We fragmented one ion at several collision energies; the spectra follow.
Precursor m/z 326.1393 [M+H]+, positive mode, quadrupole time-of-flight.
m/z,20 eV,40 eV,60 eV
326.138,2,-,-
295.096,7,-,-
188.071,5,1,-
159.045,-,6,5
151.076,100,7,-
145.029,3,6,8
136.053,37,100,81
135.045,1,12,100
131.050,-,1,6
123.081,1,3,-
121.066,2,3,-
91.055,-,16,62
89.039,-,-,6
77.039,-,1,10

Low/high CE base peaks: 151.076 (C9H11O2+) / 135.045 (C8H7O2+).
1. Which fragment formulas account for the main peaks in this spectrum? 151.076 C9H11O2+; 136.053 C8H8O2+; 135.045 C8H7O2+; 91.055 C7H7+
2. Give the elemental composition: C19H19NO4
3. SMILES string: COc1cccc(CN(C)C(=O)c2cc3ccccc3o2)c1OC
4. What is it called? N-[(2,3-dimethoxyphenyl)methyl]-N-methyl-1-benzofuran-2-carboxamide
